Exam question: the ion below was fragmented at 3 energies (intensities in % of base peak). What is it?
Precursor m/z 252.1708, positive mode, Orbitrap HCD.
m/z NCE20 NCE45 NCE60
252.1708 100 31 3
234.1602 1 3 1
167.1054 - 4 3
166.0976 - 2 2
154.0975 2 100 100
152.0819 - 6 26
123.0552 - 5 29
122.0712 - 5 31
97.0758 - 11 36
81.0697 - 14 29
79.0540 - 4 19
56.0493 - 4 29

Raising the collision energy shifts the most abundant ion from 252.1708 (C13H22N3O2+) to 154.0975 (C7H12N3O+).
1. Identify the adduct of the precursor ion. [M+H]+
2. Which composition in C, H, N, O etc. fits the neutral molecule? C13H21N3O2
3. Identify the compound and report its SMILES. N(C)(CC1(O)CCCC1)c1cc(C)nc(OC)n1
